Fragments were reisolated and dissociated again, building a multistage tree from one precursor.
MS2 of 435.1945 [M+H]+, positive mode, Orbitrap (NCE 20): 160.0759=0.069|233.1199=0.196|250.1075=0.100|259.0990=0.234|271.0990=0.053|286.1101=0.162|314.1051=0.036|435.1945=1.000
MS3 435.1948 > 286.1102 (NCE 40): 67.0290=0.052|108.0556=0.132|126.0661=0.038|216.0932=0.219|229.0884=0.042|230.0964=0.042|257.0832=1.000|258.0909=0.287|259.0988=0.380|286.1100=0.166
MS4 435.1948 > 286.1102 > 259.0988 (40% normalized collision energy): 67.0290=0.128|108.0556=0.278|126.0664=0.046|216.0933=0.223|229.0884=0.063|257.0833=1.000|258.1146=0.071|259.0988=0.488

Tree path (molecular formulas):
C23H24FN6O2+ -(C9H11NO)-> C14H13FN5O+ -(CHN)-> C13H12FN4O+
{"formula": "C23H23FN6O2", "class": "Azoles / Triazoles", "smiles": "CCc1ccc(NC(=O)Cn2nc3cc(C)nc(Nc4ccc(F)c(C)c4)n3c2=O)cc1"}
